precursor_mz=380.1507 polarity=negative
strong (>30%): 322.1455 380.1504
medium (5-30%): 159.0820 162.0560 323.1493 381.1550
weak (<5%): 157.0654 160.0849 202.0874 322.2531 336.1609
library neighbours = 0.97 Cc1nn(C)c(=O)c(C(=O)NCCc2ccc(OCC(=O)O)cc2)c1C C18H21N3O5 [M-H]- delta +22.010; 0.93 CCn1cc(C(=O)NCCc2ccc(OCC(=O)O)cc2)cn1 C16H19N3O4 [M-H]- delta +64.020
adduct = [M-H]-
formula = C22H23NO5
rdbe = 12
smiles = Cc1ccc(C)c2c(C)c(C(=O)NCCc3ccc(OCC(=O)O)cc3)oc12
name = 2-(4-{2-[(3,4,7-trimethyl-1-benzofuran-2-yl)formamido]ethyl}phenoxy)acetic acid
instrument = Bruker timsTOF Pro 2
collision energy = stepped 20/40/60 eV
ccs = 196.5
